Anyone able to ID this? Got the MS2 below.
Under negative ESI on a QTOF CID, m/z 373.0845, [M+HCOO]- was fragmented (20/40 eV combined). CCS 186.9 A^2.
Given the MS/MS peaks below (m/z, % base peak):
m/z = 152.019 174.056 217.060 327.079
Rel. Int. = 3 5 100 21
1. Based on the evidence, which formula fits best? C15H15F3N2OS
2. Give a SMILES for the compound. s1cccc1CCNC(=O)NCc1cccc(C(F)(F)F)c1
